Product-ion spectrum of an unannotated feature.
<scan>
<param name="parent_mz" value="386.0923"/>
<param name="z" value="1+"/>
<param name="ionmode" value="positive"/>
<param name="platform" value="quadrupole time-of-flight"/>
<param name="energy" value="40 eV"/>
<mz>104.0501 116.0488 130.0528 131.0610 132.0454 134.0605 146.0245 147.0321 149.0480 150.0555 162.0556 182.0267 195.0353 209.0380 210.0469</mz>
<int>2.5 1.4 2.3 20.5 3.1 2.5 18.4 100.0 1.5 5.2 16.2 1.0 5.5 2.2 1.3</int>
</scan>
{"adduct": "[M+H]+", "formula": "C17H15N5O4S", "groups": "methoxy; nitrile; benzene ring", "smiles": "COc1cc(C#N)ccc1OCc1nnnn1-c1ccc(S(C)(=O)=O)cc1"}
